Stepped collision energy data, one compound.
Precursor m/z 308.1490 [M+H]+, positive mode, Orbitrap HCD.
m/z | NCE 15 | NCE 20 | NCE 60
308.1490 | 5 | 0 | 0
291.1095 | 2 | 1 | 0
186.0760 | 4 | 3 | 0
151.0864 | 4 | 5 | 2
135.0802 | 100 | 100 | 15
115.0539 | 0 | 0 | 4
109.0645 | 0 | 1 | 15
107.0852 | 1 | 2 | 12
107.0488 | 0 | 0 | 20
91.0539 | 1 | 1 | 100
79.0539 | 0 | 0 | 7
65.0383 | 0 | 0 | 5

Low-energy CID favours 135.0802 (C9H11O+), whereas high-energy CID favours 91.0539 (C7H7+).
1. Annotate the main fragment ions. 135.0802 C9H11O+, 109.0645 C7H9O+, 107.0852 C8H11+, 107.0488 C7H7O+, 91.0539 C7H7+
2. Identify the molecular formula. C16H21NO5
3. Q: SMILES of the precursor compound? CCOc1ccccc1CNC(=O)C1CC(C)C(C(=O)O)O1
